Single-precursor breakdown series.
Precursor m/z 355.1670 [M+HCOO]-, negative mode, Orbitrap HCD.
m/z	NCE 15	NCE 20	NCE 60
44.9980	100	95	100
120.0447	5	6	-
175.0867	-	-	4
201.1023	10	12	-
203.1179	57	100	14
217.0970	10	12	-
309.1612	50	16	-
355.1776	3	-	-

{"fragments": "309.1612 C19H21N2O2-, 217.0970 C12H13N2O2-, 203.1179 C12H15N2O-, 201.1023 C12H13N2O-", "formula": "C19H22N2O2", "smiles": "c1ccccc1C(NC(=O)C1CCCN1)C(O)c1ccccc1"}
